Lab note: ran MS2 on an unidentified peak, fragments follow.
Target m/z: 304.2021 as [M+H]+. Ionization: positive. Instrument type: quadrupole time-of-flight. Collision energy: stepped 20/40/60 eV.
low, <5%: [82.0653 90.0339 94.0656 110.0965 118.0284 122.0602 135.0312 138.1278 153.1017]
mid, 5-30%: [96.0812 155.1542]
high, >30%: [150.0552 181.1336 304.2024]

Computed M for [M+H]+: 304.2021 - 1.0073 = 303.1948
Formula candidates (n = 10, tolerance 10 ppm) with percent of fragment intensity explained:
C17H25N3O2 +0.5 ppm, 100%
C10H25N9S -1.8 ppm, 56%
C14H26FN3O3 -3.3 ppm, 58%
C10H22FN9O +5.6 ppm, 60%
Top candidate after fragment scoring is C17H25N3O2 at +0.5 ppm with RDBE 7.
Consistent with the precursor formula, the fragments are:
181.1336 C10H17N2O+, loss of C7H9NO
155.1542 C9H19N2+, loss of C8H7NO2
150.0552 C8H8NO2+, loss of C9H18N2
138.1278 C9H16N+, loss of C8H10N2O2
118.0284 C7H4NO+, loss of C10H22N2O
110.0965 C7H12N+, loss of C10H14N2O2
96.0812 C6H10N+, loss of C11H16N2O2
94.0656 C6H8N+, loss of C11H18N2O2
Substructure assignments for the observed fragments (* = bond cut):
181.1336 *C(=O)N1CCC2(CCN(C)CC2)C1
155.1542 *N1CCC2(CCN(C)CC2)C1
150.0552 *C(=O)Cc1ccnc(OC)c1
138.1278 *CCC1(C*)CCN(C)CC1
Result: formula C17H25N3O2, SMILES C1CC2(CCN1C)CCN(C(=O)Cc1ccnc(OC)c1)C2
